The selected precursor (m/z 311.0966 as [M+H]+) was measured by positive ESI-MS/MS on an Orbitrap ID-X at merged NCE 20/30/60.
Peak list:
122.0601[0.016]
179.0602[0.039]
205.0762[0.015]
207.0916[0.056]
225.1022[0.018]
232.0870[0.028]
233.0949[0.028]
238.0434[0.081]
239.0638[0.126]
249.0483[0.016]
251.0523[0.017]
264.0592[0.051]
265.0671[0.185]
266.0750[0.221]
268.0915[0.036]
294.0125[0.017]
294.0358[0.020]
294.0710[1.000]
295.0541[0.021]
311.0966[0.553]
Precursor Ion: C16H15N4OS+
Formula: C16H14N4OS
Groups: amide; pyridine; thiophene
Smiles: NC(=O)c1sc2nc3c(c(-c4cccnc4)c2c1N)CCC3
